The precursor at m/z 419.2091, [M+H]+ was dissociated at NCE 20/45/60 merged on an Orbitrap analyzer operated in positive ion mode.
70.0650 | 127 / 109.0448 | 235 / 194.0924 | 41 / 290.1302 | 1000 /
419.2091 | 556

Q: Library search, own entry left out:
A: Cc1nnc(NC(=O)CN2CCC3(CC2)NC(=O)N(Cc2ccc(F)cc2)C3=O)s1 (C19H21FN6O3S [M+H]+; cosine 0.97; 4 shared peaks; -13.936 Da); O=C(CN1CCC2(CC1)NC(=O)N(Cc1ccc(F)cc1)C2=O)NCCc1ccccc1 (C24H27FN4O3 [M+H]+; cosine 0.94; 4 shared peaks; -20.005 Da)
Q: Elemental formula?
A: C21H27FN4O4
Q: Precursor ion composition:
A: C21H28FN4O4+
Q: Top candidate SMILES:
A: C(NC(=O)CN1CCC2(CC1)NC(=O)N(Cc1ccc(F)cc1)C2=O)C1CCCO1
